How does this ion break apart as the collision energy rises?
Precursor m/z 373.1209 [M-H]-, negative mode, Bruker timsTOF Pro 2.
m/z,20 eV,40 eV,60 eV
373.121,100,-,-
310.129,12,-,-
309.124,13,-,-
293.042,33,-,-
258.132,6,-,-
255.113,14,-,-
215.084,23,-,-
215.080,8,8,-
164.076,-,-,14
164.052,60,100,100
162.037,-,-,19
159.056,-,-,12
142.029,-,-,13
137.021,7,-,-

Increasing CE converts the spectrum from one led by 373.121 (C19H18FN2O5-) to one led by 164.052 (C9H7FNO-).
Fragments: 309.124 C18H17N2O3-; 255.113 C15H15N2O2-; 164.076 C9H9FN2-; 164.052 C9H7FNO-; 162.037 C9H5FNO-; 159.056 C9H7N2O-; 142.029 C9H4NO-
Formula: C19H19FN2O5
Smiles: Cc1oc(CNC(=O)CCN2C(=O)CCc3cc(F)ccc32)cc1C(=O)O
